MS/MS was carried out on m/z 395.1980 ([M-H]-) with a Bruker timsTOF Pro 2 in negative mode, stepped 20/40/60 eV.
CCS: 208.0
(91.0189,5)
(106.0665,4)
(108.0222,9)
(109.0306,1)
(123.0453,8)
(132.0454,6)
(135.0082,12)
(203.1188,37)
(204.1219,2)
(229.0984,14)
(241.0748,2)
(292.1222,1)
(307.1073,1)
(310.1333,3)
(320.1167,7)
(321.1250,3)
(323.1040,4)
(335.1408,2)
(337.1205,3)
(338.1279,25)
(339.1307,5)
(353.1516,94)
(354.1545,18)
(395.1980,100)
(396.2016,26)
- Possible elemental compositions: C23H34ClFS (-0.3 ppm), C23H28N2O4 (+0.9 ppm), C19H34ClFO5 (-6.6 ppm), C15H30ClF5N4 (-6.7 ppm), C19H24N8O2 (+7.7 ppm); 78 CHNOPSFCl formulas within 10 ppm
- Assigned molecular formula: C23H28N2O4
- Top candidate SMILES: C1CC1CNC(=O)c1ccc(C)c(NC(=O)c2ccc(OC)cc2OC(C)C)c1
- Putative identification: N-{5-[(cyclopropylmethyl)carbamoyl]-2-methylphenyl}-4-methoxy-2-(propan-2-yloxy)benzamide
